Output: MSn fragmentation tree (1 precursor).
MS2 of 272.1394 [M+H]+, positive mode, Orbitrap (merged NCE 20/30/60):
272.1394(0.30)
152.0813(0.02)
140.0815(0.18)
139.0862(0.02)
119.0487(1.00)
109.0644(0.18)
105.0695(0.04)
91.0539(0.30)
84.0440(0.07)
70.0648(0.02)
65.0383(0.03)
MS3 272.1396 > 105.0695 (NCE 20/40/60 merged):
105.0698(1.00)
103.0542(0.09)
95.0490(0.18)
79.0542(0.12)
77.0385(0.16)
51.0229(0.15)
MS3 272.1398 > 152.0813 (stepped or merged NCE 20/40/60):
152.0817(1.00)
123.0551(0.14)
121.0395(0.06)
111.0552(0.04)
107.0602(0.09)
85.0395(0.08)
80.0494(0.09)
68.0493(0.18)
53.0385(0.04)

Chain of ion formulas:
C15H18N3O2+ -(C8H8O)-> C7H10N3O+
{"formula": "C15H17N3O2", "smiles": "Cc1ccc(C(=O)N2CCC(c3cc(O)[nH]n3)C2)cc1"}
